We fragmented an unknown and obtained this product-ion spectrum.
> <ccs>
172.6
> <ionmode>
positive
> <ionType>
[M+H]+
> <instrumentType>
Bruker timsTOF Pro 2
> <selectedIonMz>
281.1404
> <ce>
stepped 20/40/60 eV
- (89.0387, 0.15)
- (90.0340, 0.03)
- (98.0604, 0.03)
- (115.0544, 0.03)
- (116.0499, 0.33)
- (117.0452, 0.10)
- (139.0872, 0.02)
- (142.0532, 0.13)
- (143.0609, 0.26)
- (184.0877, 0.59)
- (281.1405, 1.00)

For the [M+H]+ case the neutral comes to 281.1404 - 1.0073 = 280.1331 Da.
20 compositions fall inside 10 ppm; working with C16H16N4O (+2.5 ppm; RDBE 11).
Fragments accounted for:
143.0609 C9H7N2+, loss of C7H10N2O
142.0532 C9H6N2+, loss of C7H11N2O
117.0452 C7H5N2+, loss of C9H12N2O
90.0340 C6H4N+, loss of C10H13N3O
Fragment-to-structure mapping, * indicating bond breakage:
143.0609 *c1ccc(-n2cccn2)cc1
142.0532 *c1ccc(-n2cccn2)cc1
The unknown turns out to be 4-ethyl-2-methyl-6-[4-(1H-pyrazol-1-yl)phenoxy]pyrimidine; its formula is C16H16N4O and its SMILES is CCc1cc(Oc2ccc(-n3cccn3)cc2)nc(C)n1.
